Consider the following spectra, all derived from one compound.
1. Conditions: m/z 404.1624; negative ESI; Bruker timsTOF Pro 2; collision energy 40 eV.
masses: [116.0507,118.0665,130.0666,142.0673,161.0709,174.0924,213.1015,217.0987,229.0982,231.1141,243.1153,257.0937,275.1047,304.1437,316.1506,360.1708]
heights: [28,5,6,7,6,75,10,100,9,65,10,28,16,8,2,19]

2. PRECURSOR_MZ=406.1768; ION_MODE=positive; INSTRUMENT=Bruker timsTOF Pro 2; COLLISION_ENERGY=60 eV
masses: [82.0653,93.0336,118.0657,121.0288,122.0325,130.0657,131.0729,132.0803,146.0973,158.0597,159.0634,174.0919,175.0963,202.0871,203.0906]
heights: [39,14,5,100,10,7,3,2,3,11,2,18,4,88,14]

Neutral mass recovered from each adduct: 405.1697 from 404.1624 as [M-H]-; 405.1695 from 406.1768 as [M+H]+.
FORMULA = C23H23N3O4
FRAGMENTS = from the [M+H]+ precursor, 202.0871 C12H12NO2+; 174.0919 C11H12NO+; 158.0597 C10H8NO+; 130.0657 C9H8N+; 82.0653 C5H8N+
SMILES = O=C(NC(Cc1c[nH]c2ccccc12)C(=O)O)c1ccc(N2CCCCC2=O)cc1
NAME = (2S)-3-(1H-indol-3-yl)-2-{[4-(2-oxopiperidin-1-yl)phenyl]formamido}propanoic acid
